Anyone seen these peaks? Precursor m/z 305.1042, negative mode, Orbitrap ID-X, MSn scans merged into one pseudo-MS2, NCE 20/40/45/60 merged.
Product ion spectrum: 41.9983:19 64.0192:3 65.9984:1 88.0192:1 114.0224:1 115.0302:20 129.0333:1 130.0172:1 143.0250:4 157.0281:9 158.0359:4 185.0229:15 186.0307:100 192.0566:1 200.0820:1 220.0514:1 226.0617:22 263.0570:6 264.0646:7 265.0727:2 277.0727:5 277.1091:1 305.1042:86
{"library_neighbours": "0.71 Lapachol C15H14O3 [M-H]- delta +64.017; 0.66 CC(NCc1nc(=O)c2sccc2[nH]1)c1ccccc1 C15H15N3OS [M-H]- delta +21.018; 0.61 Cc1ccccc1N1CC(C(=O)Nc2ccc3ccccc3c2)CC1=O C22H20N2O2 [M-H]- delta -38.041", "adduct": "[M-H]-", "candidate_formulas": "C17H14N4O2 (-0.7 ppm), C17H22OS2 (+0.9 ppm), C14H23FO2S2 (-2.9 ppm); 25 CHNOPSFCl formulas within 5 ppm", "formula": "C17H14N4O2", "fragments": "226.0617 C12H8N3O2-; 186.0307 C9H4N3O2-; 115.0302 C7H3N2-", "diagnostic_ions": "41.9983 = cyanate", "smiles": "O=C(Nc1ccc2ncn(C3CC3)c(=O)c2c1)c1cccnc1"}
